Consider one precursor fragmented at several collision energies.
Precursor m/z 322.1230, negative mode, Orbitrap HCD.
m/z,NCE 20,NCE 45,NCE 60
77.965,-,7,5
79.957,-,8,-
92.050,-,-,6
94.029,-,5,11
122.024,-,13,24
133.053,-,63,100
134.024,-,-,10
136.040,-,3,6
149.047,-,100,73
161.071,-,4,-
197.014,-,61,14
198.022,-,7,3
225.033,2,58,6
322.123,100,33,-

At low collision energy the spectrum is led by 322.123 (C15H20N3O3S-); at high energy, 133.053 (C8H7NO-) takes over.
- What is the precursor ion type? [M-H]-
- Fragment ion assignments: 225.033 C9H9N2O3S-; 197.014 C8H7NO3S-; 133.053 C8H7NO-
- What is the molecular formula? C15H21N3O3S
- Connectivity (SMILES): CC(=O)Nc1ccc(S(=O)(=O)N2CC(N3CCCC3)C2)cc1
